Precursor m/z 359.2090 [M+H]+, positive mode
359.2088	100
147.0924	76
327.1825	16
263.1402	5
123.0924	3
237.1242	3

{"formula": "C19H26N4O3", "groups": "amide, methoxy, pyridine, pyrrolidine, imidazole", "smiles": "COC1CC(c2nc(C)c(C)[nH]2)N(C(=O)c2cc(O)nc(C(C)C)c2)C1", "name": "4-[(2S,4R)-2-(4,5-dimethyl-1H-imidazol-2-yl)-4-methoxypyrrolidine-1-carbonyl]-6-(propan-2-yl)pyridin-2-ol", "instrument": "Bruker timsTOF Pro 2", "collision_energy": "20 eV", "ccs": "196.2"}
